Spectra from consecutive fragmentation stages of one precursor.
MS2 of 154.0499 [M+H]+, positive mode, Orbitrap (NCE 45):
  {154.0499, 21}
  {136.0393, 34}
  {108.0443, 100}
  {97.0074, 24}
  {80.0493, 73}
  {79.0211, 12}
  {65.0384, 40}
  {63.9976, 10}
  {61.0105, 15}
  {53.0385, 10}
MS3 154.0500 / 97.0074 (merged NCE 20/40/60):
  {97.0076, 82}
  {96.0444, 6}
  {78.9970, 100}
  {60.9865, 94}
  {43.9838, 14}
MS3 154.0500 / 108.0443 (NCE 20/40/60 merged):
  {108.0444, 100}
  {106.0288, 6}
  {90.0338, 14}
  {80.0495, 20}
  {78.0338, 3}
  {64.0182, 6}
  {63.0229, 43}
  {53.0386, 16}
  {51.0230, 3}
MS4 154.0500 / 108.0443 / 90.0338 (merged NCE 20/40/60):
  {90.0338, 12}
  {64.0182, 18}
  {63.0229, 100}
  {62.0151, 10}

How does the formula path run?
C7H8NO3+, minus CH2O2 gives C6H6NO+, minus H2O gives C6H4N+
1. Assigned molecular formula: C7H7NO3
2. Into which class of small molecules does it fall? Benzoic acids and derivatives
3. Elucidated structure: Nc1cc(C(=O)O)ccc1O
4. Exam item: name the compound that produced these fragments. 3-Amino-4-hydroxybenzoic acid
